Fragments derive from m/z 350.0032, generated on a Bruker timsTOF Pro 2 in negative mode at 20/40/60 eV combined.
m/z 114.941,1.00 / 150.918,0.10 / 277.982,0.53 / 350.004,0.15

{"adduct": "[M-H]-", "neutral_mass": "351.0099", "formula": "C13H15Cl2NO4S", "precursor_ion": "C13H14Cl2NO4S-", "fragments": "277.982 C10H10Cl2NO2S-, 150.918 C4HCl2S-, 114.941 C4ClS-", "name": "3-[1-(2,5-dichlorothiophen-3-yl)-N-(oxan-4-yl)formamido]propanoic acid", "smiles": "O=C(O)CCN(C(=O)c1cc(Cl)sc1Cl)C1CCOCC1"}
